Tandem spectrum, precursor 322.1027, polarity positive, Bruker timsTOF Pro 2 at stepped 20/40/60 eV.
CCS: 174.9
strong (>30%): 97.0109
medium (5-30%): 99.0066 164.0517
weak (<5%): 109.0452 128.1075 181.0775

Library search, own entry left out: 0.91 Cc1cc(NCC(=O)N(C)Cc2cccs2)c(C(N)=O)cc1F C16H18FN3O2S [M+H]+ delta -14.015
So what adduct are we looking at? [M+H]+
Q: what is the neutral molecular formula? C15H16FN3O2S
Fragment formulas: 164.0517 C9H7FNO+; 97.0109 C5H5S+
Which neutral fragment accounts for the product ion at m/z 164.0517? C6H10N2OS
Structure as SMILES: Cc1c(F)cc(C(N)=O)cc1NCC(=O)NCc1cccs1
